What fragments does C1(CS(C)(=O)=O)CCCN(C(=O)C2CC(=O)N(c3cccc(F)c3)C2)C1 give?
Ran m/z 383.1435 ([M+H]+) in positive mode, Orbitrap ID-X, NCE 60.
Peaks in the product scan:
Strong (above 30% of base peak): [124.055 [C7H7FN+], 178.090 [C7H16NO2S+]]
Medium (5-30%): [55.018 [C3H3O+], 81.070 [C6H9+]]
Weak (below 5%): [96.037 [C6H5F+], 97.045 [C6H6F+], 100.039 [C4H6NO2+], 138.091 [C8H12NO+], 152.107 [C9H14NO+], 232.100 [C10H18NO3S+]]
